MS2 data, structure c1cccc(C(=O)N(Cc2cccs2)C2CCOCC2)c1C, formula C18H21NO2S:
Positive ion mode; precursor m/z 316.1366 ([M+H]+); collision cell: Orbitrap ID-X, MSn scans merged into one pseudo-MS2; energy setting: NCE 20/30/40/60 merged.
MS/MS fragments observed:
| 44.9794 | 0.12 |,
| 51.0229 | 0.26 | (C4H3+),
| 53.0385 | 0.29 | (C4H5+),
| 63.0228 | 0.10 |,
| 64.0307 | 0.11 |,
| 65.0384 | 0.12 | (C5H5+),
| 77.0384 | 0.43 | (C6H5+),
| 79.0540 | 0.07 | (C6H7+),
| 91.0541 | 0.20 | (C7H7+),
| 92.0255 | 0.35 |,
| 95.0490 | 0.29 | (C6H7O+),
| 97.0104 | 0.67 | (C5H5S+),
| 119.0489 | 0.24 | (C8H7O+),
| 135.0438 | 1.00 |,
| 316.1364 | 0.14 | (C18H22NO2S+)
